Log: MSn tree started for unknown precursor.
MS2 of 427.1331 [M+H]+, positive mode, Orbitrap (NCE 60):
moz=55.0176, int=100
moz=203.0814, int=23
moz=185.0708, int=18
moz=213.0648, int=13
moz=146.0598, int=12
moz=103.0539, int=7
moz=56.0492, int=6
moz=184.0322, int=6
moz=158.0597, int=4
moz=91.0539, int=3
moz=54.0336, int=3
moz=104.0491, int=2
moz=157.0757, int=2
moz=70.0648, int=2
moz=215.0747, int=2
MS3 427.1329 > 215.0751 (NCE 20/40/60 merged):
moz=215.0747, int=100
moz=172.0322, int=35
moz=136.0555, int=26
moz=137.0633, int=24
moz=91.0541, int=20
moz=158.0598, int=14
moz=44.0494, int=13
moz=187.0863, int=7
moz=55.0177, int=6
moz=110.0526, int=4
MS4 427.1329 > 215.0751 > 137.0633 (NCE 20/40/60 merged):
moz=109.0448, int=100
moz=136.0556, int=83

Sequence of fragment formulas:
C22H21ClFN4O2+ -(C12H8N2O2)-> C10H13ClFN2+ -(C2H5ClN)-> C8H8FN+
Formula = C22H20ClFN4O2
Smiles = n1cn(CC(=O)N2CCN(c3ccc(F)c(Cl)c3)CC2)c(=O)cc1-c1ccccc1
